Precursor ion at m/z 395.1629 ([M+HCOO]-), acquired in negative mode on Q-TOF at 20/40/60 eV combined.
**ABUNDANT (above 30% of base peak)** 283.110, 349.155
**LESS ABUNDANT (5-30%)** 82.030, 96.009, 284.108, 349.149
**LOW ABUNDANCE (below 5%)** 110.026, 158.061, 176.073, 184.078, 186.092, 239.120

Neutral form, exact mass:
350.1630
Formulas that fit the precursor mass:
C18H23FN2O4 (+1.5 ppm), C16H25F3N2OS (+2.1 ppm), C21H22F4 (-3.0 ppm), C21H22N2O3 (+4.7 ppm); 54 CHNOPSFCl formulas within 10 ppm
Elemental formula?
C21H22N2O3
Ion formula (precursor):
C22H23N2O5-
MS2 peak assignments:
349.155 C21H21N2O3-; 283.110 C16H15N2O3-; 96.009 C4H2NO2-
Molecular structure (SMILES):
O=C(CN1C(=O)C2C3C=CC(C3)C2C1=O)Nc1cccc2c1CCCC2
